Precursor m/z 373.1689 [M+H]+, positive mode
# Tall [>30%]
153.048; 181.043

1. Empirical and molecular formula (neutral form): C19H24N4O2S
2. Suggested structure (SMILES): c1ccccc1CC(NC(=O)C1CCCN1c1nccs1)C(=O)N(C)C
3. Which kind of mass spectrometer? Orbitrap ID-X
4. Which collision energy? NCE 30%
